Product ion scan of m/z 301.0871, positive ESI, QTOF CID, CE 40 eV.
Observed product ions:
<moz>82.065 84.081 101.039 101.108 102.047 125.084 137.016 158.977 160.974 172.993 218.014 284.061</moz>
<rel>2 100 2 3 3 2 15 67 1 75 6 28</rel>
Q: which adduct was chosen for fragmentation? [M+H]+. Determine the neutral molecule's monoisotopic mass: 300.0796. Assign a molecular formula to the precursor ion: C14H19Cl2N2O+. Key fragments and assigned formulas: 284.061 C14H16Cl2NO+, 218.014 C9H10Cl2NO+, 172.993 C8H7Cl2+, 158.977 C7H5Cl2+, 137.016 C8H6Cl+, 102.047 C8H6+, 84.081 C5H10N+. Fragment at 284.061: C14H16Cl2NO+. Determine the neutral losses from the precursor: H3N (ammonia) to 284.061. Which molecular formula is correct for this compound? C14H18Cl2N2O. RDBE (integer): 6. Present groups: amide, primary amine, benzene ring, pyrrolidine, aryl chloride. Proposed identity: 1-[2-(aminomethyl)pyrrolidin-1-yl]-3-(2,4-dichlorophenyl)propan-1-one. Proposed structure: O=C(CCc1ccc(Cl)cc1Cl)N1CCCC1CN.
